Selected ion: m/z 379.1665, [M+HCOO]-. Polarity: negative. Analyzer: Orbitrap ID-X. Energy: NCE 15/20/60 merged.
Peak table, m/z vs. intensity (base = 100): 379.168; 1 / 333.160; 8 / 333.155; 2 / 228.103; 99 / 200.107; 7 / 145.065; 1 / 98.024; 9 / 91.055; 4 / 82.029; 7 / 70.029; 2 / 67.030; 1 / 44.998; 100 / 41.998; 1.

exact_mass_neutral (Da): 334.1681
Looking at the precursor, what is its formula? C22H23N2O4-
Assign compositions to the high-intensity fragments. 333.160 C21H21N2O2-, 228.103 C14H14NO2-, 200.107 C13H14NO-, 98.024 C4H4NO2-, 82.029 C4H4NO-
What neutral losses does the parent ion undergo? CH2O2 (formic acid from the adduct) to 333.160
Which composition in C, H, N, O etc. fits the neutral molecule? C21H22N2O2
Ring/double-bond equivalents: 12
Functional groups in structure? amide, lactam, benzene ring
2D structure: O=C(NCC1CC1c1ccccc1)C1CC(=O)N(c2ccccc2)C1
